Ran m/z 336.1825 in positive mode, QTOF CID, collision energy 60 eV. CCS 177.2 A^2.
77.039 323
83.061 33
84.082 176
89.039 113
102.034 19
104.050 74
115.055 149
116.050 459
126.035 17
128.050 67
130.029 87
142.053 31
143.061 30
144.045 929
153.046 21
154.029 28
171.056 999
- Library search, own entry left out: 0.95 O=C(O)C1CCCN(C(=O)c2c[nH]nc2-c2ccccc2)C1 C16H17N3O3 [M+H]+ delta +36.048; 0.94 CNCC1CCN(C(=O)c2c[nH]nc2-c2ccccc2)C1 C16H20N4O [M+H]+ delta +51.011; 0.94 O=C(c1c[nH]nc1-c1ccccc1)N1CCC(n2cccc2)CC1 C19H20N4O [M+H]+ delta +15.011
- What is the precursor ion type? [M+H]+
- Candidate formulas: C19H21N5O (+1.8 ppm), C19H29NS2 (+3.2 ppm), C16H31ClNO2P (-8.6 ppm), C13H25F4NO4 (+9.7 ppm), C19H26FNOS (+9.9 ppm); 28 CHNOPSFCl formulas within 10 ppm
- Which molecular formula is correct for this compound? C19H21N5O
- Inferred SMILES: Cc1cnn(C2CCN(C(=O)c3c[nH]nc3-c3ccccc3)CC2)c1
